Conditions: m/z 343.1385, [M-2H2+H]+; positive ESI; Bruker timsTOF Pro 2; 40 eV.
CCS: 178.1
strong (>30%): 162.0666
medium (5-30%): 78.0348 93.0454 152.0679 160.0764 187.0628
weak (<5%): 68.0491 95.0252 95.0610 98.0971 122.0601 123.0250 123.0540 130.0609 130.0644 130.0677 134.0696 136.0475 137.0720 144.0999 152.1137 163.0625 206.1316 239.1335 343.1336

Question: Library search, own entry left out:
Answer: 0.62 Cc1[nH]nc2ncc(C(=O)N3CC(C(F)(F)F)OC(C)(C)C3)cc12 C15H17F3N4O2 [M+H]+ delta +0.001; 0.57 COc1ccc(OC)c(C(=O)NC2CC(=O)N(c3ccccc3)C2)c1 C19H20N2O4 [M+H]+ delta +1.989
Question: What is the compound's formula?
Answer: C15H21F3N4O2
Question: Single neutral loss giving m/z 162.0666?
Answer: C7H10F3NO
Question: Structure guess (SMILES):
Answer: O=C1CCCN1CCN1CCCCC1c1nnc(CC(F)(F)F)o1
